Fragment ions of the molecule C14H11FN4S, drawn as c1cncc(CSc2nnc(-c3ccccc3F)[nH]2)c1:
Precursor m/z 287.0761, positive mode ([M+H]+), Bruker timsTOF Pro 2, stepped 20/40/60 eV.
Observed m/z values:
LARGE (above 30% of base peak): m/z 93.058, 164.063 [C8H7FN3+], 287.077 [C14H12FN4S+]
MEDIUM (5-30%): m/z 92.051 [C6H6N+], 122.041, 124.023 [C6H6NS+]
SMALL (below 5%): m/z 80.051 [C5H6N+], 117.046, 144.056 [C8H6N3+], 195.027, 254.098
CCS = 167.1
